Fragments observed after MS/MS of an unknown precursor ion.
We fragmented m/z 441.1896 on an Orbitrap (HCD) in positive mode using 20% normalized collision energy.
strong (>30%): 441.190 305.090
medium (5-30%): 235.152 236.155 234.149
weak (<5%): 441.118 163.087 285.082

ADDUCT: [M+H]+
FORMULA: C24H23F3N4O
GROUPS: amide; benzene ring; pyridine; pyrrolidine; aryl fluoride
NAME: Nav1.1 activator 1
SMILES: CC(C)c1ccc(NC(=O)c2c(-c3cc(F)ccc3F)ccnc2N2CCC(F)C2)cn1
